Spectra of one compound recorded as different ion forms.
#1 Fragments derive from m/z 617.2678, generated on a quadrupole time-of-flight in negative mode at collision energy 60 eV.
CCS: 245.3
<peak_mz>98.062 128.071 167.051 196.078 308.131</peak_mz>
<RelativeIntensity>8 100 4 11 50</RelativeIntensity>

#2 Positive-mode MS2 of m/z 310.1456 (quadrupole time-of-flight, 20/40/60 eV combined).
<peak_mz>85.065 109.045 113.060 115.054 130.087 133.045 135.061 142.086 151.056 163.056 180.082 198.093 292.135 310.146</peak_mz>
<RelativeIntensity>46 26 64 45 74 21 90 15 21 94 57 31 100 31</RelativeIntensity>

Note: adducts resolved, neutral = 309.1375 from 617.2678 as [2M-H]-; 309.1383 from 310.1456 as [M+H]+.
{"formula": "C16H20FNO4", "fragments": "from the [2M-H]- precursor, 196.078 C10H11FNO2-, 167.051 C9H8FO2-, 128.071 C6H10NO2-, 98.062 C5H8NO-", "smiles": "O=C(O)C(CNC(=O)C1CCCOC1)Cc1cccc(F)c1"}
